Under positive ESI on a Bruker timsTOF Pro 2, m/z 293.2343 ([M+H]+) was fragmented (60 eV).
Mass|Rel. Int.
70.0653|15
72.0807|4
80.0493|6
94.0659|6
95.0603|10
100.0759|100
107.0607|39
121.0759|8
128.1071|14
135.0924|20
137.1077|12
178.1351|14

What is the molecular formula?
C16H28N4O
Translate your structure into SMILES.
Cn1nccc1C1CCN(CCCN2CCOCC2)CC1
